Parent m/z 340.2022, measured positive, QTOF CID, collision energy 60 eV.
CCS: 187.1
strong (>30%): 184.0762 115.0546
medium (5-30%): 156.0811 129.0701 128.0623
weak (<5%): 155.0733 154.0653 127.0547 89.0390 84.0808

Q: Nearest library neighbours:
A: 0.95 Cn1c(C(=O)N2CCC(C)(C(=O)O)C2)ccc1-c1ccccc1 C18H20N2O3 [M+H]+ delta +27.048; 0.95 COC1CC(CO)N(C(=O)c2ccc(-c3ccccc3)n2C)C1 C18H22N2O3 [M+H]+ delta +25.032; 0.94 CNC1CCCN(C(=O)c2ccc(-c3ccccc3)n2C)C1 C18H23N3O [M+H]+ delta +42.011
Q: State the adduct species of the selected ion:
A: [M+H]+
Q: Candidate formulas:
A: C11H27FN7O2P (+0.4 ppm), C20H25N3O2 (+0.7 ppm), C14H31Cl2N5 (-2.1 ppm); 29 CHNOPSFCl formulas within 10 ppm
Q: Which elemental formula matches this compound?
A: C20H25N3O2
Q: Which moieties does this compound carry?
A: amide, benzene ring, piperidine
Q: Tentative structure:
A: CCNC(=O)C1CCCN(C(=O)c2ccc(-c3ccccc3)n2C)C1
